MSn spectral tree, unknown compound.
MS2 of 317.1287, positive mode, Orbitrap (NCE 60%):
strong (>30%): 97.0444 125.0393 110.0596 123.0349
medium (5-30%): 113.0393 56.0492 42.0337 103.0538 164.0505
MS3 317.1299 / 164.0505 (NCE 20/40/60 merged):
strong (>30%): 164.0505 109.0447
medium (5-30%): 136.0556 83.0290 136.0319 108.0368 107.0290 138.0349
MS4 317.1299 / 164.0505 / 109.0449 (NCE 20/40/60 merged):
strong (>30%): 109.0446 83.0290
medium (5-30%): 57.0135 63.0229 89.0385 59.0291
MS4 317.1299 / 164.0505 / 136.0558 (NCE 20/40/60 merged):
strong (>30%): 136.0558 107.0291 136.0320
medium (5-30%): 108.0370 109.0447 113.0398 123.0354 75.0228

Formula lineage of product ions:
C17H18FN2O3+, minus C8H11NO2 gives C9H7FNO+, minus C2HNO gives C7H6F+
C17H18FN2O3+, minus C8H11NO2 gives C9H7FNO+, minus CO gives C8H7FN+
ADDUCT: [M+H]+
FORMULA: C17H17FN2O3
SMILES: Cc1cc(OC2CN(C(=O)COc3ccc(F)cc3)C2)ccn1
